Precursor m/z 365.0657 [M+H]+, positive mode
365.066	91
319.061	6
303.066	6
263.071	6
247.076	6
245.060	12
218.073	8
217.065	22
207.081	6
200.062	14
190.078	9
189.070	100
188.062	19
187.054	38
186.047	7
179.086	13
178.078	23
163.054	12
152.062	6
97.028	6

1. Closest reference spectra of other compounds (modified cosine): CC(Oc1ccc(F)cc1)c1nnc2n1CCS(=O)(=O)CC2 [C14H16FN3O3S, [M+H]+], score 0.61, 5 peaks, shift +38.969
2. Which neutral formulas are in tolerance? C20H12O7 (+0.3 ppm), C12H14ClFN4O6 (-0.5 ppm), C12H20Cl2F2N2O2S (-1.8 ppm), C10H18FO11P (+3.7 ppm); 78 CHNOPSFCl formulas within 5 ppm
3. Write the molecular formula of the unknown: C20H12O7
4. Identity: Gallein
5. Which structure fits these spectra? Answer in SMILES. c12ccc(O)c(O)c1Oc1c(ccc(O)c1O)C21OC(=O)c2ccccc21
6. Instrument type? Orbitrap ID-X, MSn scans merged into one pseudo-MS2
7. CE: merged NCE 20/40/60/75
